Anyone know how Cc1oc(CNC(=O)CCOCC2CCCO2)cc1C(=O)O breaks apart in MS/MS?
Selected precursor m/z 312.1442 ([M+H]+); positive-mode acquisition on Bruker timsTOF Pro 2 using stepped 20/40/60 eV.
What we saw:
    '79.018','4'
    '85.065','4'
    '93.034','4'
    '121.029','38'
    '139.040','100'
    '157.087','5'
    '174.113','9'
